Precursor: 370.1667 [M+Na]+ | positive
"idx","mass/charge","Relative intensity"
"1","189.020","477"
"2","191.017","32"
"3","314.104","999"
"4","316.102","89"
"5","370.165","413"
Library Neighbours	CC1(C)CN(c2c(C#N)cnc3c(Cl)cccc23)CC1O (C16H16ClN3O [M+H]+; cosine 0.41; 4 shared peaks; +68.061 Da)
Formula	C16H29NO5S
Smiles	CC1CCCC(C(=O)OC(C)(C)C)N1C(=O)CS(=O)(=O)C(C)C
Instrument	Bruker timsTOF Pro 2
Collision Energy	20 eV
Ccs	184.4
